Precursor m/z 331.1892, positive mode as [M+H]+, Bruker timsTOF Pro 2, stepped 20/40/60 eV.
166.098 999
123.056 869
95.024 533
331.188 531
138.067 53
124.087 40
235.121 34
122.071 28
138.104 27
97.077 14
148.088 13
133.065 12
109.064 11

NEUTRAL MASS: 330.1804
FORMULA: C16H22N6O2
SMILES: CCn1cc(C(=O)N2CCOC(c3ccnc(N(C)C)n3)C2)cn1
